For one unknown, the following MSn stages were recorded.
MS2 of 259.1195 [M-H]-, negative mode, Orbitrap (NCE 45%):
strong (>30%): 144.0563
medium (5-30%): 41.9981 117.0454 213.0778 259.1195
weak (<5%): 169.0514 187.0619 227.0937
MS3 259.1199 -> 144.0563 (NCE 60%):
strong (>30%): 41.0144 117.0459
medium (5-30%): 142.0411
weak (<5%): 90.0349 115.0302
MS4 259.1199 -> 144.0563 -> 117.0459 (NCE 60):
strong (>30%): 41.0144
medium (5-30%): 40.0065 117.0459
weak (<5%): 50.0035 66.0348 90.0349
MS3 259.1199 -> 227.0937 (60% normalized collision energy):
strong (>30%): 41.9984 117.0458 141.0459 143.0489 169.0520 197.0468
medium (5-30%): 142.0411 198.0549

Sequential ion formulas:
C13H15N4O2- -(C5H9NO2)-> C8H6N3- -(CHN)-> C7H5N2-
C13H15N4O2- -(CH4O)-> C12H11N4O-
Question: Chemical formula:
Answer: C13H16N4O2
Question: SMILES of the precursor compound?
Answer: CCC(CO)NC(=O)c1ccc2c(N)ncnc2c1
